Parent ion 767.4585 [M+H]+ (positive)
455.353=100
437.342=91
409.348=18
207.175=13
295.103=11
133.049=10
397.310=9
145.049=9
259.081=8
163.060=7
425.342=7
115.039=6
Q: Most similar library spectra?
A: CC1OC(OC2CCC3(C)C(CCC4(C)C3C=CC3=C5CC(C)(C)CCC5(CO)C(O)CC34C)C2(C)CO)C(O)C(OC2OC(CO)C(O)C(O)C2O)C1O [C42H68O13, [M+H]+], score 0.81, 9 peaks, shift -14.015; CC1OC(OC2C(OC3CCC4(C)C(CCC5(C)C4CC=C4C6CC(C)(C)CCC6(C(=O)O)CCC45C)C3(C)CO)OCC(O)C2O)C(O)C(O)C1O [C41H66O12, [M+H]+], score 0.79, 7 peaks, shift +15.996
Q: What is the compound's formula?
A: C41H66O13
Q: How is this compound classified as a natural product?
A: Terpenoids / Triterpenoids
Q: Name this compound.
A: Cauloside C
Q: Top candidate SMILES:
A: CC1(C)CCC2(C(=O)O)CCC3(C)C(=CCC4C5(C)CCC(OC6OCC(O)C(O)C6OC6OC(CO)C(O)C(O)C6O)C(C)(CO)C5CCC43C)C2C1
Q: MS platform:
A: Orbitrap ID-X
Q: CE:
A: NCE 15%
